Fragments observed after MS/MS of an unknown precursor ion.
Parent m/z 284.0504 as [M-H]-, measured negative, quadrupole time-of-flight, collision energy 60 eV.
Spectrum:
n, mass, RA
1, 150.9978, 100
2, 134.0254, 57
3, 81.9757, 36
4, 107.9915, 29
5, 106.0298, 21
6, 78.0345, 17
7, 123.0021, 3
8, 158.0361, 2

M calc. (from [M-H]-): 284.0504 + 1.0073 = 285.0577 Da
Taking C14H11N3O2S from the 41 candidates at 10 ppm (+1.7 ppm error, RDBE 11).
The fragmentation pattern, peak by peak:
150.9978 C6H3N2OS-, loss of C8H7NO
134.0254 C7H4NO2-, loss of C7H6N2S
123.0021 C5H3N2S-, loss of C9H7NO2
106.0298 C6H4NO-, loss of C8H6N2OS
78.0345 C5H4N-, loss of C9H6N2O2S
Conclusion: N-(4-{thieno[3,2-d]pyrimidin-4-yloxy}phenyl)acetamide, C14H11N3O2S, CC(=O)Nc1ccc(Oc2ncnc3ccsc23)cc1.
